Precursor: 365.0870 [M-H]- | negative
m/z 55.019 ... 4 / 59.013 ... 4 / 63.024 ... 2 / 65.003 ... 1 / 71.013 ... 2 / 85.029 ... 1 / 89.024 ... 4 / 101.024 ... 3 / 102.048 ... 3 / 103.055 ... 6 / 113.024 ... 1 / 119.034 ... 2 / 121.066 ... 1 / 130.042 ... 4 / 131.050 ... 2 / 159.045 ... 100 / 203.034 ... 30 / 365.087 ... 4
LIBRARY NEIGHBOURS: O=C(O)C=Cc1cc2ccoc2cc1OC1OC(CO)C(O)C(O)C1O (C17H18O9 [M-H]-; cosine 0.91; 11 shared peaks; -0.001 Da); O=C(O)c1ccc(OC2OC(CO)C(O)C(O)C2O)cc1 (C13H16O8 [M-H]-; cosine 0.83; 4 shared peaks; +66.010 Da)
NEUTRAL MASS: 366.0951
CANDIDATE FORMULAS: C11H25ClFN2O4PS (-0.7 ppm), C17H18O9 (-2.2 ppm), C11H24Cl2N2O7 (-4.9 ppm); 71 CHNOPSFCl formulas within 5 ppm
FORMULA: C17H18O9
FRAGMENTS: 203.034 C11H7O4-, 159.045 C10H7O2-, 130.042 C9H6O-, 103.055 C8H7-, 89.024 C3H5O3-, 59.013 C2H3O2-, 55.019 C3H3O-
NAME: Isopsoralenoside
SMILES: O=C(O)C=Cc1ccc2occc2c1OC1OC(CO)C(O)C(O)C1O
INSTRUMENT: Orbitrap ID-X, MSn scans merged into one pseudo-MS2
COLLISION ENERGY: stepped or merged NCE 15/20/40/60
